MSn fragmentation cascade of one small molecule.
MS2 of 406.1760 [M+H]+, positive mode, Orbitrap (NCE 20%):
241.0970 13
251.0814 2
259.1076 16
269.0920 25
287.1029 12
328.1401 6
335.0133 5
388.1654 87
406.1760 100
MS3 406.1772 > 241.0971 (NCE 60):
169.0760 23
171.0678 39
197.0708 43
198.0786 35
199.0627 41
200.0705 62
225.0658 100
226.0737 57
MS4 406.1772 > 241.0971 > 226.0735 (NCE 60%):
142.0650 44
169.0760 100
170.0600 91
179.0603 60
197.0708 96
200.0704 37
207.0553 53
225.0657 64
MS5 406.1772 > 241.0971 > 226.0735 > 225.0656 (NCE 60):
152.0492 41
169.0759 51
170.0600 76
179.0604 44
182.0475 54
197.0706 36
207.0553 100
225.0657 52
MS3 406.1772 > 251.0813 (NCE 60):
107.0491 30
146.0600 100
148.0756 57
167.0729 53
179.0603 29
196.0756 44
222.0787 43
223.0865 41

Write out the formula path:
C23H24N3O4+ -(C9H11NO2)-> C14H13N2O2+ -(CH3)-> C13H10N2O2+ -(H)-> C13H9N2O2+
C23H24N3O4+ -(C8H13NO2)-> C15H11N2O2+
Give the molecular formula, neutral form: C23H23N3O4
Elucidated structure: COc1ccc(C)cc1NC(=O)c1ccc(C(=O)Nc2cc(C)ccc2OC)nc1
